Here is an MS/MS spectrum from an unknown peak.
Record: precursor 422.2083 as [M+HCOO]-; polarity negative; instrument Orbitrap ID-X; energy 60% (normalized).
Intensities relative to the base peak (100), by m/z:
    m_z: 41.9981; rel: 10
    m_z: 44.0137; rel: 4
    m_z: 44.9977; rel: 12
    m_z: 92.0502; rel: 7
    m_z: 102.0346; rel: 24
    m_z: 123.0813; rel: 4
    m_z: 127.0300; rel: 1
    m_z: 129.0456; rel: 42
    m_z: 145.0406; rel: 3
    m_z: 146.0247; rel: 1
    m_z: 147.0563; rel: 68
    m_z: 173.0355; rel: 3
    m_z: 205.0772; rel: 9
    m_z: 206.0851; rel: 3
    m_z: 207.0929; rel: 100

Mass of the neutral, [M+HCOO]- basis: 422.2083 - 44.9982 = 377.2101 Da
At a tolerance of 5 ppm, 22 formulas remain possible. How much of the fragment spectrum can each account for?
C23H27N3O2 -0.6 ppm, 100%
C14H29FN7O2P -0.9 ppm, 83%
C18H28ClN7 +1.7 ppm, 61%
C16H27N9S -2.4 ppm, 97%
C16H24FN9O +3.5 ppm, 97%
Most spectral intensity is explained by C23H27N3O2; it sits at -0.6 ppm with RDBE 12.
Formulas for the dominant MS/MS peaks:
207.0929 C14H11N2-, loss of C10H17NO4
206.0851 C14H10N2-, loss of C10H18NO4
205.0772 C14H9N2-, loss of C10H19NO4
129.0456 C8H5N2-, loss of C16H23NO4
123.0813 C8H11O-, loss of C16H17N3O3
102.0346 C7H4N-, loss of C17H24N2O4
92.0502 C6H6N-, loss of C18H22N2O4
44.0137 CH2NO-, loss of C23H26N2O3
41.9981 CNO-, loss of C23H28N2O3; cyanate
The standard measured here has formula C23H27N3O2 and structure O=C(NC1CCCCCC1CO)C(c1ccccc1)n1cnc2ccccc21.
